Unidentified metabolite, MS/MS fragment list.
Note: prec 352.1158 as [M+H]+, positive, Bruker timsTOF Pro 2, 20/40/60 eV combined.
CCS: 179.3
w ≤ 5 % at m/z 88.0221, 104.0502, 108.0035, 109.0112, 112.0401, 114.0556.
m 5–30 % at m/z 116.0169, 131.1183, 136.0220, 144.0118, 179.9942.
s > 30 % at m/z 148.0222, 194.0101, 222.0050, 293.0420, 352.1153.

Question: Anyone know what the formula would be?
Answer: C16H21N3O2S2
Question: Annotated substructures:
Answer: amide; thioether; benzene ring; thiazole
Question: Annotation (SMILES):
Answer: CC(C)NC(=O)CN(C)C(=O)CSCc1nc2ccccc2s1
